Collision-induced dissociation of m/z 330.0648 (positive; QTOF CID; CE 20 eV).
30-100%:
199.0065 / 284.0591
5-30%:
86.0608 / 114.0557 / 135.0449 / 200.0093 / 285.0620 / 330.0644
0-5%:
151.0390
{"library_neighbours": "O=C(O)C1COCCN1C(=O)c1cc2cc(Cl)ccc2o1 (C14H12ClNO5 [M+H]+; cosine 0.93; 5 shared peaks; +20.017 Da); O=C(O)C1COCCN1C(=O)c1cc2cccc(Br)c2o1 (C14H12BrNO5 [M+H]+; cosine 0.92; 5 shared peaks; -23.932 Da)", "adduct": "[M+H]+", "candidate_formulas": "C13H15NO7S (+1.8 ppm), C15H17Cl2NO3 (-3.1 ppm), C11H9F6N3O2 (-7.2 ppm), C9H17ClFN5OS2 (+8.6 ppm); 85 CHNOPSFCl formulas within 10 ppm", "formula": "C13H15NO7S", "groups": "carboxylic acid; alcohol; sulfonamide; benzene ring; pyrrolidine", "smiles": "O1CCOc2cc(S(=O)(=O)N3CC(O)CC3C(=O)O)ccc21"}
